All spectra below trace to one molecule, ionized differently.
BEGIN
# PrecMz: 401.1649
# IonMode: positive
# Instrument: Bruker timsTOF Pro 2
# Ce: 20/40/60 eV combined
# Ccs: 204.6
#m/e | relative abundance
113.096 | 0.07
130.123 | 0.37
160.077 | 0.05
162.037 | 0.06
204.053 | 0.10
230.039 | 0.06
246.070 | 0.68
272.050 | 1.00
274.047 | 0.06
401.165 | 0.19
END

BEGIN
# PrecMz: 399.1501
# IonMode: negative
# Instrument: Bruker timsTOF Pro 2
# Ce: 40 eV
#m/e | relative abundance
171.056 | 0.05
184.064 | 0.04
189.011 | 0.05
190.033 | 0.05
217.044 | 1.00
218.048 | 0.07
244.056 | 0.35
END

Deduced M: 400.1576 from 401.1649 as [M+H]+, 400.1574 from 399.1501 as [M-H]-.
1. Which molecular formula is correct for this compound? C20H24N4O3S
2. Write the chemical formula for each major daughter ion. from the [M-H]- precursor, 244.056 C12H10N3OS-; 217.044 C11H9N2OS-
3. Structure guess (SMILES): CC1(CNC(=O)Nc2nc(-c3ccc4c(c3)CCC(=O)N4)cs2)CCOCC1
